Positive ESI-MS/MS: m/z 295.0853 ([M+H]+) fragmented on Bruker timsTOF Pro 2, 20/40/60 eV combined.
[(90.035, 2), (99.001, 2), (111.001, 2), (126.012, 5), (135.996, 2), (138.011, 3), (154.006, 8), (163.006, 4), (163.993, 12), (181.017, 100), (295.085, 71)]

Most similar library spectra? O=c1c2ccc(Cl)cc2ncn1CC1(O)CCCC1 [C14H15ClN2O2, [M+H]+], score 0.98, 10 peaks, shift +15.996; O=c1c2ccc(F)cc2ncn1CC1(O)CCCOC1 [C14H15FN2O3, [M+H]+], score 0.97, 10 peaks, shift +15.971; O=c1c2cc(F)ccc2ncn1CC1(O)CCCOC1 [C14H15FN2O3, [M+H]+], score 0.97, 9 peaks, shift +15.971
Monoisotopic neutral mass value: 294.0771
What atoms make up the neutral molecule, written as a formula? C14H15ClN2O3
Key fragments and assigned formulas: 181.017 C8H6ClN2O+, 163.993 C8H3ClNO+, 163.006 C8H4ClN2+
Predicted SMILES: O=c1c2ccc(Cl)cc2ncn1CC1(O)CCCOC1
